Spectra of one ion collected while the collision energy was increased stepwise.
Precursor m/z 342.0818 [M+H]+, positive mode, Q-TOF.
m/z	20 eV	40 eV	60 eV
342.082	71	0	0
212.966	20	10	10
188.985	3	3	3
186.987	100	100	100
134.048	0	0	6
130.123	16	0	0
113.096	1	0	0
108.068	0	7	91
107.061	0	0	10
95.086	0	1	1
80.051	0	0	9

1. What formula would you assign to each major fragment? 212.966 C7H6BrN2O+; 186.987 C6H8BrN2+; 130.123 C7H16NO+; 108.068 C6H8N2+
2. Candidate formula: C14H20BrN3O2
3. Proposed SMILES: c1cnc(C)c(Br)c1NC(=O)NCC1(C)CCCCO1
